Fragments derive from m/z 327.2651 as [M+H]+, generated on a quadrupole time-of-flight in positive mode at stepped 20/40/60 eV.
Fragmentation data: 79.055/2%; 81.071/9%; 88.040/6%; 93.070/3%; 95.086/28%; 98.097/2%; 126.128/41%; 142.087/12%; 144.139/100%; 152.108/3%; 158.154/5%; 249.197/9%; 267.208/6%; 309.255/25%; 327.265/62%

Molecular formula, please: C18H34N2O3. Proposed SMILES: CC(C)OC1CCC(NC(=O)N(C)CC2CCCCC2O)CC1.
